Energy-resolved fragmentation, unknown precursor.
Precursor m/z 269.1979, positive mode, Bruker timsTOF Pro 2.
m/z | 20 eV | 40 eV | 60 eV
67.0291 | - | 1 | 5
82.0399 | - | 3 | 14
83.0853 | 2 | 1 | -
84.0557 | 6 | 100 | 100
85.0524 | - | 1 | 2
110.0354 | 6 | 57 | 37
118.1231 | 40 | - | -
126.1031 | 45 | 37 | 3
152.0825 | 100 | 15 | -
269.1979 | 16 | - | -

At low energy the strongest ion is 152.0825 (C7H10N3O+), but at high energy 84.0557 (C3H6N3+) outgrows it.
Adduct: [M+H]+
Fragments: 152.0825 C7H10N3O+; 126.1031 C6H12N3+; 118.1231 C6H16NO+; 110.0354 C4H4N3O+; 84.0557 C3H6N3+; 82.0399 C3H4N3+
Formula: C13H24N4O2
Smiles: OCC(NC(=O)Nc1ccnn1CCC)C(C)(C)C
Name: 3-[(2S)-1-hydroxy-3,3-dimethylbutan-2-yl]-1-(1-propyl-1H-pyrazol-5-yl)urea
